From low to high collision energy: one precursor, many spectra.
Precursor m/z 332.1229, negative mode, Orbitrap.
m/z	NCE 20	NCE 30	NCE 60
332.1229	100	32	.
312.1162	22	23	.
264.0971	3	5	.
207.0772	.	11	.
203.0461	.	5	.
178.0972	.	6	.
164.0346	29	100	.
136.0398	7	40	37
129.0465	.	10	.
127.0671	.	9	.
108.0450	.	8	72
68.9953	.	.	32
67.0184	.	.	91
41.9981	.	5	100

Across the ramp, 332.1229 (C14H17F3N3O3-) is the base peak at the low end and 41.9981 (CNO-) at the high end.
{"adduct": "[M-H]-", "formula": "C14H18F3N3O3", "smiles": "CC(NC(=O)c1ccoc1)C(=O)N1CCN(CC(F)(F)F)CC1"}
